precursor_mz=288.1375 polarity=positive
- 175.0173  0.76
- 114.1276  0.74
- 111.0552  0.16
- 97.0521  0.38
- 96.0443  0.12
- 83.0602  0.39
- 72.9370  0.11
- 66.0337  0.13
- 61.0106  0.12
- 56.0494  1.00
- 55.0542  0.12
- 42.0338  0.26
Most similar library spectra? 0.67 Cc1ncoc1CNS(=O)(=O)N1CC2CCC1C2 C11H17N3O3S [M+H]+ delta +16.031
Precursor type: [M+H]+
What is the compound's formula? C12H21N3O3S
Suggested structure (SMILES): CCC1CCN(S(=O)(=O)NCc2ocnc2C)CC1
Which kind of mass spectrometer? Orbitrap ID-X
Energy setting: NCE 60
